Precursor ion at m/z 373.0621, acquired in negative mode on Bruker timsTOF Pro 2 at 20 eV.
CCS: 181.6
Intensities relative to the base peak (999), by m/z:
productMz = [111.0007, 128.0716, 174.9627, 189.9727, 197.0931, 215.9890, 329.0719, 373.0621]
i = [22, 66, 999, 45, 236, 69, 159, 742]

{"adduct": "[M-H]-", "neutral_losses": "CO2 (carbon dioxide) to 329.0719", "formula": "C15H19ClN2O5S", "rdbe": "7", "groups": "carboxylic acid; amide; sulfonamide; benzene ring; aryl chloride", "smiles": "C=CCCC(NC(=O)C(C)NS(=O)(=O)c1ccc(Cl)cc1)C(=O)O", "name": "2-[2-(4-chlorobenzenesulfonamido)propanamido]hex-5-enoic acid"}
